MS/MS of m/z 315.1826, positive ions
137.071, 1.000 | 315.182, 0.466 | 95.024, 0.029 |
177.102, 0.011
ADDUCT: [M+H]+
NEUTRAL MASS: 314.1743
CANDIDATE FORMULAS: C8H24FN8O2P (+3.0 ppm), C17H22N4O2 (+3.3 ppm), C13H27FO7 (+4.0 ppm), C10H27FN6S2 (+9.7 ppm); 27 CHNOPSFCl formulas within 10 ppm
FORMULA: C17H22N4O2
FRAGMENTS: 137.071 C7H9N2O+
SMILES: COc1ncccc1C1CCN(C(=O)c2cnn(CCC)c2)C1
INSTRUMENT: Bruker timsTOF Pro 2
COLLISION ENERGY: 20 eV
CCS: 180.0
